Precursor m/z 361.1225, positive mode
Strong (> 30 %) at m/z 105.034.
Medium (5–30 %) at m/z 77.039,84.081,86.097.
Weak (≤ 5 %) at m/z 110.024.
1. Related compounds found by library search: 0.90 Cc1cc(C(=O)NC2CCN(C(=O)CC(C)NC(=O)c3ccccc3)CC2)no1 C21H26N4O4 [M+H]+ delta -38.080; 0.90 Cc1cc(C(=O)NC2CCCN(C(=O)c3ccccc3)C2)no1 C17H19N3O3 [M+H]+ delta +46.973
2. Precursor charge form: [M+H]+
3. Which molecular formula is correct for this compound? C18H20N2O4S
4. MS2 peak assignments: 105.034 C7H5O+; 86.097 C5H12N+; 84.081 C5H10N+; 77.039 C6H5+
5. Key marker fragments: 105.034 = benzoyl; 84.081 = tetrahydropyridinium (piperidine type); 77.039 = phenyl
6. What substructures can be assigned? amide; phenol; sulfonamide; benzene ring; piperidine
7. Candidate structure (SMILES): O=C(Nc1cc(S(=O)(=O)N2CCCCC2)ccc1O)c1ccccc1
8. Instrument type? Bruker timsTOF Pro 2
9. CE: 40 eV
10. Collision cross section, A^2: 185.9
